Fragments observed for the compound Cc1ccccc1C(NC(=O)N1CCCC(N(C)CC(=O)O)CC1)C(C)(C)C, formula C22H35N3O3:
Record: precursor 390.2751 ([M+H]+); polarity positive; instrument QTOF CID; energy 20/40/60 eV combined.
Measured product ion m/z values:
SMALL	79.054	96.081	124.076	185.129
MEDIUM	119.086	141.103	161.133	230.150
LARGE	98.097	105.070	301.228	390.276
